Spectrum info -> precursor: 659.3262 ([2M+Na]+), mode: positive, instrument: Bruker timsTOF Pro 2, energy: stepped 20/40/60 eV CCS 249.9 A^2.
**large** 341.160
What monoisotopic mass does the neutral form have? 318.1692
MolecularFormula: C16H22N4O3
